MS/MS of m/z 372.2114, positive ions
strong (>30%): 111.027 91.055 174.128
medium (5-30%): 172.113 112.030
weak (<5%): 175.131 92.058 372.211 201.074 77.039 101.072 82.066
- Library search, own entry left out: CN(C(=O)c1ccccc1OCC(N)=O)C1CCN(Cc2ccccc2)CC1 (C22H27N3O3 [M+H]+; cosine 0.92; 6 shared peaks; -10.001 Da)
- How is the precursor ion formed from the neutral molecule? [M+H]+
- Neutral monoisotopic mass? 371.2031
- Best-fit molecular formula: C21H29N3OS
- Which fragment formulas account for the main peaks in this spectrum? 174.128 C12H16N+; 172.113 C12H14N+; 111.027 C6H7S+; 91.055 C7H7+
- Propose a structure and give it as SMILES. C(=O)(CN(C)CC1CCN(Cc2ccccc2)C1)NCc1sccc1C
- MS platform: Bruker timsTOF Pro 2
- Which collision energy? 40 eV
- CCS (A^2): 189.1
